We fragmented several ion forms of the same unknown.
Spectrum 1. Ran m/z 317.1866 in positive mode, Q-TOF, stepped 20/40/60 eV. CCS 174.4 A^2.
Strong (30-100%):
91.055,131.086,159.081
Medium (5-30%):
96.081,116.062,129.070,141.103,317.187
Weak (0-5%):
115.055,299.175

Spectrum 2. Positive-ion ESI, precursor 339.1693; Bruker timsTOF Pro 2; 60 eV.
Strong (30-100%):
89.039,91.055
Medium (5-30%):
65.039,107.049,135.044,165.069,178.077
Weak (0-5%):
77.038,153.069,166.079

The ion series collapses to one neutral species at 316.1793 from 317.1866 as [M+H]+; 316.1801 from 339.1693 as [M+Na]+.
1. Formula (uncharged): C18H24N2O3
2. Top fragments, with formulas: from the [M+Na]+ precursor, 107.049 C7H7O+, 91.055 C7H7+, 89.039 C7H5+, 65.039 C5H5+
3. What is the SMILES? NC(=O)CC1(O)CCCN(C(=O)c2cccc3c2CCCC3)C1
